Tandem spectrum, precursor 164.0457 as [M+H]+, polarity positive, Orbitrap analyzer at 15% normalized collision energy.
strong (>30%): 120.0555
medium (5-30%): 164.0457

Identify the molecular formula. C7H5N3O2. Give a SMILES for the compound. O=C(O)c1nccn2ccnc12.
